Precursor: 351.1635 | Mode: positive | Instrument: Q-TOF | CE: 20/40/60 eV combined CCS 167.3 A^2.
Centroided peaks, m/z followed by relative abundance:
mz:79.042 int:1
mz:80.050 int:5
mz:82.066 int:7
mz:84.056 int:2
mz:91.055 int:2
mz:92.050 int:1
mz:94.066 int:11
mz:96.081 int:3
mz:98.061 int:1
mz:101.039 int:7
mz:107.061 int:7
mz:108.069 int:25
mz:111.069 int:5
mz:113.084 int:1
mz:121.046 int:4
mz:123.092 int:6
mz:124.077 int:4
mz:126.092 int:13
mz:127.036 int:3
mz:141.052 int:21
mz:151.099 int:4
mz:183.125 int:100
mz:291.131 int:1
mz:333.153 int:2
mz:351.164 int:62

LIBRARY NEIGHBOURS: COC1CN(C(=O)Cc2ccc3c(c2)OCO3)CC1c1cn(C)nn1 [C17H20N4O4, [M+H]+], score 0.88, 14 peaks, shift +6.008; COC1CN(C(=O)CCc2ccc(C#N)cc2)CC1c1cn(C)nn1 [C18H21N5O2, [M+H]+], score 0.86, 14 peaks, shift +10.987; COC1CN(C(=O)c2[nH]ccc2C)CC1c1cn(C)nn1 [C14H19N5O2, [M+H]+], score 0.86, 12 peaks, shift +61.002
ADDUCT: [M+H]+
FORMULA: C17H20F2N4O2
PRECURSOR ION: C17H21F2N4O2+
FRAGMENTS: 141.052 C8H7F2+, 126.092 C7H12NO+, 82.066 C5H8N+
SMILES: COC1CN(C(=O)CCc2cccc(F)c2F)CC1c1cn(C)nn1
